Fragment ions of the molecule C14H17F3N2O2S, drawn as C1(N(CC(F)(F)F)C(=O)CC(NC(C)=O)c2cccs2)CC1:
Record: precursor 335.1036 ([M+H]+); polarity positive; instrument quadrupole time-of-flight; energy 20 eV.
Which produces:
135.026/0.033 | 137.006/0.269 | 154.032/0.147 | 166.048/1.000 | 177.038/0.068 | 192.064/0.024 | 196.043/0.132 | 209.089/0.060 |
234.056/0.727 | 236.052/0.045 | 248.035/0.369 | 276.067/0.305
Ion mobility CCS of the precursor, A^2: 170.3
